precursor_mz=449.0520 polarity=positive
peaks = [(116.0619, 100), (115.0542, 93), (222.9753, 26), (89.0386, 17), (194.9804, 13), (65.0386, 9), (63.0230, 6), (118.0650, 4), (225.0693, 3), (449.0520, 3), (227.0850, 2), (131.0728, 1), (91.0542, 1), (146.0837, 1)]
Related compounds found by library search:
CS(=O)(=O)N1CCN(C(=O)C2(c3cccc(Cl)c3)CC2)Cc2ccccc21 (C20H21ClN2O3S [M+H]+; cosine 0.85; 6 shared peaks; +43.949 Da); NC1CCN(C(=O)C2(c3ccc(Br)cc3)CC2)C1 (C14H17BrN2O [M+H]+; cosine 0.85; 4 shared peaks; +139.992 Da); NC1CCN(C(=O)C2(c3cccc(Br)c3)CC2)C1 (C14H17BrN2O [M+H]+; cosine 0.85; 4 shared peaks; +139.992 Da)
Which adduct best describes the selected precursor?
[M+H]+
Give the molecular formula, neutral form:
C20H21BrN2O3S
In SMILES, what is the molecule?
CS(=O)(=O)N1CCN(C(=O)C2(c3cccc(Br)c3)CC2)Cc2ccccc21
Instrument:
Orbitrap ID-X, MSn scans merged into one pseudo-MS2
Collision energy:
merged NCE 20/30/40/60
